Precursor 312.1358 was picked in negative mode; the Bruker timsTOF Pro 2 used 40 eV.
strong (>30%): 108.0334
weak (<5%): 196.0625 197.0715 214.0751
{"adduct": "[M-H]-", "formula": "C17H19N3O3", "fragments": "108.0334 C5H4N2O-", "name": "1-[6-(2-methoxy-4-methylphenoxy)pyridin-3-yl]-3-(prop-2-en-1-yl)urea", "smiles": "C=CCNC(=O)Nc1ccc(Oc2ccc(C)cc2OC)nc1"}
